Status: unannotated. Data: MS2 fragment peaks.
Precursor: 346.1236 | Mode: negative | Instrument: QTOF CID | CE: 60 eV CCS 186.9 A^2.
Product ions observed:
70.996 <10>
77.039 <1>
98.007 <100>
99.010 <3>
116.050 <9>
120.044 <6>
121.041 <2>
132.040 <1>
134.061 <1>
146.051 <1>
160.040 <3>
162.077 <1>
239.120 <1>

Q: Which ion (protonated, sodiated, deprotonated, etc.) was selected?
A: [M-H]-
Q: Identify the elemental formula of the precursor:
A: C17H20N3O3S-
Q: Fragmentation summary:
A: 120.044 C7H6NO-, 116.050 C8H6N-, 98.007 C4H4NS-
Q: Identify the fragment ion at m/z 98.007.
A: C4H4NS-
Q: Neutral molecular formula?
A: C17H21N3O3S
Q: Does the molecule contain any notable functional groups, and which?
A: amide, alcohol, benzene ring, thiazole
Q: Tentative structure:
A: CCC(NC(=O)C(CO)NC(=O)c1ccccc1)c1nc(C)cs1
